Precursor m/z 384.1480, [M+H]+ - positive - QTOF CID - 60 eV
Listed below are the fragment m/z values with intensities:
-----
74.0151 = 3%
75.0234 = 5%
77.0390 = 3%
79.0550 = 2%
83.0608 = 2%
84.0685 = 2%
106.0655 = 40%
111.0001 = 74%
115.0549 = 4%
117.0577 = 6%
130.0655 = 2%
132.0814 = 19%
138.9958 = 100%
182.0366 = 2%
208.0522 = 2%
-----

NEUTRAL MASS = 383.1401
FORMULA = C21H22ClN3O2
DIAGNOSTIC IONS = 77.0390 = phenyl
SMILES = C1CN(C(=O)c2ccc(Cl)cc2)CCN1C1CCc2ccccc2NC1=O
